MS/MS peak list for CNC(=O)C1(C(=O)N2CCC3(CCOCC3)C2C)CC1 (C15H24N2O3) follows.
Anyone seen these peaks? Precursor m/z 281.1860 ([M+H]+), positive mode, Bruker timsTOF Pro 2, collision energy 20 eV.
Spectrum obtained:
peaks = [(281.1860, 100, "C15H25N2O3+"), (250.1434, 100, "C14H20NO3+"), (155.0816, 55, "C7H11N2O2+"), (126.0549, 50, "C6H8NO2+"), (143.0812, 35, "C6H11N2O2+"), (121.1019, 23, "C9H13+"), (95.0862, 23, "C7H11+"), (93.0698, 15, "C7H9+"), (156.1387, 8, "C9H18NO+"), (232.1339, 7, "C14H18NO2+"), (139.1124, 6, "C9H15O+"), (263.1753, 5, "C15H23N2O2+")]
